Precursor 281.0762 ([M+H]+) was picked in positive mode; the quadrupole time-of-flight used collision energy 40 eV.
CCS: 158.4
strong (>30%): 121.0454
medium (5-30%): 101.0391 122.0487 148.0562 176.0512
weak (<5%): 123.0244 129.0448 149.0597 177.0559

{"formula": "C13H13FN2O2S", "smiles": "CC(SCc1coc(-c2ccc(F)cc2)n1)C(N)=O"}
